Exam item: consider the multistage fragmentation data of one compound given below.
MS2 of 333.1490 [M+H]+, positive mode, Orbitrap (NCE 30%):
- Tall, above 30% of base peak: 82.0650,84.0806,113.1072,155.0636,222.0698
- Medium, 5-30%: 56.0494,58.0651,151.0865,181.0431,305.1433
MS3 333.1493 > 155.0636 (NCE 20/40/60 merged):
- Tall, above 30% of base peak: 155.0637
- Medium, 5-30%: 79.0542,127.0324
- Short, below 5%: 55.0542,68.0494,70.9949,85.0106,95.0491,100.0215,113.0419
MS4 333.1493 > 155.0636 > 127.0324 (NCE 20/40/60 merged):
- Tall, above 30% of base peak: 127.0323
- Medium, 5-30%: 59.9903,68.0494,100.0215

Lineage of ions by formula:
C15H21N6OS+ -(C8H10N4O)-> C7H11N2S+ -(C2H4)-> C5H7N2S+
Molecular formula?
C15H20N6OS
Q: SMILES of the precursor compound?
n1c(NC(=O)c2cn(C3CCNCC3)nn2)sc2c1CCCC2
